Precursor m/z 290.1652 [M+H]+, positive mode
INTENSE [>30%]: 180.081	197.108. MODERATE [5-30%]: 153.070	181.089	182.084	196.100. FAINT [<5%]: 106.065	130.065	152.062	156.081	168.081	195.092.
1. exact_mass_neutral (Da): 289.1579
2. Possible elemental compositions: C19H19N3 (+0.1 ppm), C11H20F5N3 (+0.6 ppm), C11H23N5O2S (+2.3 ppm), C16H20FN3O (-3.9 ppm), C8H22ClF2N7 (-4.9 ppm); 6 CHNOPSFCl formulas within 5 ppm
3. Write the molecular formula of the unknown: C19H19N3
4. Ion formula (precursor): C19H20N3+
5. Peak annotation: 197.108 C13H13N2+; 196.100 C13H12N2+; 195.092 C13H11N2+; 181.089 C13H11N+; 180.081 C13H10N+
6. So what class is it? Benzenoids > Triphenyl compounds
7. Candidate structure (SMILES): Nc1ccc(C(c2ccc(N)cc2)c2ccc(N)cc2)cc1
8. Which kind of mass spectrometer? Orbitrap ID-X
9. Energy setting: NCE 60%
